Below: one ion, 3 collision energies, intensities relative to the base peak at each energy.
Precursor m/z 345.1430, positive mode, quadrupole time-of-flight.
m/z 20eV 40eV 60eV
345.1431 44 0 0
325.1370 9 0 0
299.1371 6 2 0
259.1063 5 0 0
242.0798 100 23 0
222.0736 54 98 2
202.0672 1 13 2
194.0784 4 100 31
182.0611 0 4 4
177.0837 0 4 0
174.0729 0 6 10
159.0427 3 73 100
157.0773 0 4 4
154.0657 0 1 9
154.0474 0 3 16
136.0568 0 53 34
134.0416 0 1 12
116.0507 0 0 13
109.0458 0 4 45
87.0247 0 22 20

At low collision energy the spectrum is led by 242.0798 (C12H11F3NO+); at high energy, 159.0427 (C8H6F3+) takes over.
{"adduct": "[M+H]+", "fragments": "242.0798 C12H11F3NO+; 159.0427 C8H6F3+", "formula": "C16H19F3N2O3", "smiles": "CC(C)(O)C(=O)NC1CC(=O)N(Cc2ccccc2C(F)(F)F)C1", "name": "2-hydroxy-2-methyl-N-(5-oxo-1-{[2-(trifluoromethyl)phenyl]methyl}pyrrolidin-3-yl)propanamide"}
